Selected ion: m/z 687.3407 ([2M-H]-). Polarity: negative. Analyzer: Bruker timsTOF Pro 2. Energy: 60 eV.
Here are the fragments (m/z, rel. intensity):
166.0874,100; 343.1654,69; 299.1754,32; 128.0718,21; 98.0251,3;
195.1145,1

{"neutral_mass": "344.1736", "formula": "C19H24N2O4", "precursor_ion": "C38H47N4O8-", "fragments": "343.1654 C19H23N2O4-; 299.1754 C18H23N2O2-; 166.0874 C9H12NO2-; 128.0718 C6H10NO2-", "smiles": "CC(c1ccccc1)N1CC(C(=O)N2CCCC(C(=O)O)C2)CC1=O"}
